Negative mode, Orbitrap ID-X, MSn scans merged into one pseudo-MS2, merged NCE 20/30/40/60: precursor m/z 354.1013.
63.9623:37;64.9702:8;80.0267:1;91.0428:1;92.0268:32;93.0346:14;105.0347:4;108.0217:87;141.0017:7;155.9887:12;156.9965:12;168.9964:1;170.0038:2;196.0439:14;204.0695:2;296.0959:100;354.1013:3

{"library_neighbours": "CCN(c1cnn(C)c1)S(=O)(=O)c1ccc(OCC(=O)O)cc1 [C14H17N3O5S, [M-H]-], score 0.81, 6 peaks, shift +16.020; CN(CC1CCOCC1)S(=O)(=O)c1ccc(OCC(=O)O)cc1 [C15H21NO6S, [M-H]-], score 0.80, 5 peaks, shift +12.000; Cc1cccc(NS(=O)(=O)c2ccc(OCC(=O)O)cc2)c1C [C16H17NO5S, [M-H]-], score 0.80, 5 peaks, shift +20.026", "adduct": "[M-H]-", "formula": "C16H21NO6S", "smiles": "COc1cc(C(=O)O)ccc1S(=O)(=O)N(CC1CCOC1)C1CC1"}
